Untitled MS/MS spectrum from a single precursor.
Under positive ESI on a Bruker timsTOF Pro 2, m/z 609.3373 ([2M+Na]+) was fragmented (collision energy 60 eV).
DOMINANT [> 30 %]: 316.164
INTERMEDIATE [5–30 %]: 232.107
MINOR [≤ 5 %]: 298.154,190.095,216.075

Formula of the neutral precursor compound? C15H23N3O3. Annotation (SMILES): Cn1ccnc1C1OCCC1NC(=O)CC1(O)CCCC1.
